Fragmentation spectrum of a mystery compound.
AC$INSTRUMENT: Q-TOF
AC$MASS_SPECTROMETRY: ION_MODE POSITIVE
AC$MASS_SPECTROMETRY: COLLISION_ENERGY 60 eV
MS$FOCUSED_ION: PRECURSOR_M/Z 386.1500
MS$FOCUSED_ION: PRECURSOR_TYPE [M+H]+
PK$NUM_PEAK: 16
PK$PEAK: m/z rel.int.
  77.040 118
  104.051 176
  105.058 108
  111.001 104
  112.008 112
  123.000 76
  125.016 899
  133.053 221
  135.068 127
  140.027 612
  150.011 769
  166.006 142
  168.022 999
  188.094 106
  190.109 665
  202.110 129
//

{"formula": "C18H20ClN7O", "groups": "amide, aniline nitrogen, benzene ring, pyrazole, aryl chloride", "smiles": "CCc1nnc(C2CN(C(=O)c3ccc(Cl)cc3NC)Cc3c[nH]nc32)[nH]1"}
